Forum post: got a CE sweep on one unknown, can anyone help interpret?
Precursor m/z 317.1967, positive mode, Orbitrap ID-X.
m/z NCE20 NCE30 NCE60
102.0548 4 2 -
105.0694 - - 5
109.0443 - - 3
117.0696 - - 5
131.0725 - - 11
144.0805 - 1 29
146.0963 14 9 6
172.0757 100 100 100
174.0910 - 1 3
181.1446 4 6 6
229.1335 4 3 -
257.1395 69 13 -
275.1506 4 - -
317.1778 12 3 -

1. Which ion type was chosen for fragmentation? [M+H]+
2. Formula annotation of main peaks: 257.1395 C14H17N4O+
3. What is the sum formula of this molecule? C17H24N4O2
4. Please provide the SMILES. Cc1ccc(-n2cc(C(=O)NCCCOC(C)C)nn2)cc1C
